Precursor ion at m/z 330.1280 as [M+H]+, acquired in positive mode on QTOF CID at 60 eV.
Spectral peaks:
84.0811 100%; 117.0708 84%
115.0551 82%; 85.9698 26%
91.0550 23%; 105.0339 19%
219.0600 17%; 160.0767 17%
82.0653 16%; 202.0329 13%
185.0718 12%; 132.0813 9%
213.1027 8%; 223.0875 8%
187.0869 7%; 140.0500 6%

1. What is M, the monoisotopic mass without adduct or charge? 329.1198
2. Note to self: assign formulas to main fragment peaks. 219.0600 C11H11N2OS+, 202.0329 C11H8NOS+, 85.9698 C2NOS+, 84.0811 C5H10N+, 82.0653 C5H8N+
3. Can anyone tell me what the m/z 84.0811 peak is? C5H10N+
4. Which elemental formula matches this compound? C17H19N3O2S
5. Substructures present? lactam; thioether; benzene ring; pyrimidine
6. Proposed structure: Cc1c(-c2ccccc2)[nH]c(SC2CCCCNC2=O)nc1=O
